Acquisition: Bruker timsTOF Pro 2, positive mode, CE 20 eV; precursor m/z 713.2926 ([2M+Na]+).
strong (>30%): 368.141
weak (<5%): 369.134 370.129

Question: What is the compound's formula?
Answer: C18H23N3O2S
